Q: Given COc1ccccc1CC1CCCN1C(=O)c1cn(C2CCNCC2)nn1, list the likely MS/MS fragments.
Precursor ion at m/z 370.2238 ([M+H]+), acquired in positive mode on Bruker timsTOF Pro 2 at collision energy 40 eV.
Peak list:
82.066(229) = C5H8N+
84.081(1000) = C5H10N+
91.054(147) = C7H7+
121.065(807) = C8H9O+
147.081(183) = C10H11O+
151.088(126)
175.113(277) = C12H15O+
190.123(342) = C12H16NO+
192.139(643) = C12H18NO+
199.101(110)
214.123(419)
226.117(316)
241.135(188)
244.121(161)
244.134(96)
259.144(171)
